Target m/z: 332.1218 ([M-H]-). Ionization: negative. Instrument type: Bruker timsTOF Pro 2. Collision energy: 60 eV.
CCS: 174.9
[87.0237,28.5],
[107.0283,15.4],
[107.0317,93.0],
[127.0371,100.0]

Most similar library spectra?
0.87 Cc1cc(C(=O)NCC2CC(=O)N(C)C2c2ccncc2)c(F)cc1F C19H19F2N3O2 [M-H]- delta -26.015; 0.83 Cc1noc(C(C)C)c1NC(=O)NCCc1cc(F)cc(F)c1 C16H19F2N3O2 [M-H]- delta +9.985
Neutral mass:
333.1289
Top-ranked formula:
C17H17F2N3O2
Molecule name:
2-(3,4-difluorophenyl)-N-({methyl[(pyridin-4-yl)methyl]carbamoyl}methyl)acetamide
Molecular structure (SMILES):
CN(Cc1ccncc1)C(=O)CNC(=O)Cc1ccc(F)c(F)c1
